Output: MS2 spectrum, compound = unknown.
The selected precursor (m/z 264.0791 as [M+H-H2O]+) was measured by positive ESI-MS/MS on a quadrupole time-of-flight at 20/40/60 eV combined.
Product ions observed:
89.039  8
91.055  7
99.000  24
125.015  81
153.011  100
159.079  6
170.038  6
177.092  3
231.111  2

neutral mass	281.0819
precursor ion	C14H15ClNO2+
fragments	170.038 C8H9ClNO+, 153.011 C8H6ClO+, 125.015 C7H6Cl+, 91.055 C7H7+, 89.039 C7H5+
diagnostic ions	125.015 = chlorobenzyl
formula	C14H16ClNO3
smiles	Cc1c(Cl)cccc1C(=O)NCC1(C(=O)O)CCC1
